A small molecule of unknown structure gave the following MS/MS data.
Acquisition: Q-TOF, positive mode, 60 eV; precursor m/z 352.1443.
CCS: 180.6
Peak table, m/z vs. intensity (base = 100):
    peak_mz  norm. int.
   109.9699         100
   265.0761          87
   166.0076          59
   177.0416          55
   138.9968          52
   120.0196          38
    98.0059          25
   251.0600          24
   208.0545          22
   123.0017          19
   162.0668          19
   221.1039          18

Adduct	[M+H]+
Formula	C15H21N5O3S
Groups	amide, thioether, pyrimidine
Smiles	CCCn1c(=O)n(C)c(=O)c2c(SCC(N)=O)nc(C(C)C)nc21
